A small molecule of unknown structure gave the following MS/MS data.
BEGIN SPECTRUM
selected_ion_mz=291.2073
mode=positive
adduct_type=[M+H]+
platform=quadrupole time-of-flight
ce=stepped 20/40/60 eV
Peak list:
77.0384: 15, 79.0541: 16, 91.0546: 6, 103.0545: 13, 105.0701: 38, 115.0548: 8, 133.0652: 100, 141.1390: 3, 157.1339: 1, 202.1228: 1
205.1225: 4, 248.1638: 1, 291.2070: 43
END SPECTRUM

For [M+H]+ the neutral molecule weighs 291.2073 - 1.0073 = 290.2000.
Formula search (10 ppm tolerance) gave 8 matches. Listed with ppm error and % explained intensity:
C10H26N8S -0.3 ppm, 10%
C14H27FN2O3 -1.9 ppm, 2%
C17H26N2O2 +2.1 ppm, 99%
C12H27ClN6 +5.0 ppm, 2%
C10H23FN8O +7.4 ppm, 11%
Of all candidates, C17H26N2O2 explains the product ions best (+2.1 ppm, RDBE 6).
Consistent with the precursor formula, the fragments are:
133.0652 C9H9O+, loss of C8H18N2O
115.0548 C9H7+, loss of C8H20N2O2
105.0701 C8H9+, loss of C9H18N2O2
103.0545 C8H7+, loss of C9H20N2O2
91.0546 C7H7+, loss of C10H20N2O2; benzyl/tropylium
79.0541 C6H7+, loss of C11H20N2O2
77.0384 C6H5+, loss of C11H22N2O2; phenyl
Suggested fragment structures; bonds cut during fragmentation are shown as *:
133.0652 *C(=O)c1ccccc1CC
105.0701 *c1ccccc1CC
103.0545 *c1ccccc1CC
91.0546 *Cc1ccccc1*
The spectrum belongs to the C17H26N2O2 compound CCc1ccccc1C(=O)N1CCN(C(CC)CO)CC1.
